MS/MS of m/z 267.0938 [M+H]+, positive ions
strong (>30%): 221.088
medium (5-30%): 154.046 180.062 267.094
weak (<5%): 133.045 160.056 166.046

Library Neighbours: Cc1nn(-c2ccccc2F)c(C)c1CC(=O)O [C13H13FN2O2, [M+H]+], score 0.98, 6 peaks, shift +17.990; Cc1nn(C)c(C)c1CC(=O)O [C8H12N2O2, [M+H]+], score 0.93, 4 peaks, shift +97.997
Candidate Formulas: C13H12F2N2O2 (-0.6 ppm), C10H16ClF5 (+1.7 ppm), C15H16ClFO (-3.2 ppm), C10H19ClN2O2S (+3.6 ppm); 16 CHNOPSFCl formulas within 5 ppm
Formula: C13H12F2N2O2
Fragments: 221.088 C12H11F2N2+
Smiles: Cc1nn(-c2ccc(F)cc2F)c(C)c1CC(=O)O
Instrument: Orbitrap ID-X
Collision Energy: NCE 45
